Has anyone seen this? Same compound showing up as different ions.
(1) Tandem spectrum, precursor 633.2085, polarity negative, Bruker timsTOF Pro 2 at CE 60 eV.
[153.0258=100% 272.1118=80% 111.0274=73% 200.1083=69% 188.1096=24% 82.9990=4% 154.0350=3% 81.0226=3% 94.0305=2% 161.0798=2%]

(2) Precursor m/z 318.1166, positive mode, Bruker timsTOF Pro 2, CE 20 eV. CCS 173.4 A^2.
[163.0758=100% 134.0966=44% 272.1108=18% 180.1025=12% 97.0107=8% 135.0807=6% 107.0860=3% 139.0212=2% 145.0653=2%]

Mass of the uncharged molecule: 317.1079 from 633.2085 as [2M-H]-, 317.1093 from 318.1166 as [M+H]+.
1. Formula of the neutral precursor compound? C17H19NO3S
2. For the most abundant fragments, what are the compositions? from the [M+H]+ precursor, 272.1108 C16H18NOS+; 180.1025 C10H14NO2+; 163.0758 C10H11O2+; 134.0966 C9H12N+; 97.0107 C5H5S+
3. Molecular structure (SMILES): Cc1ccc(C(NC(=O)CCc2cccs2)C(=O)O)cc1C
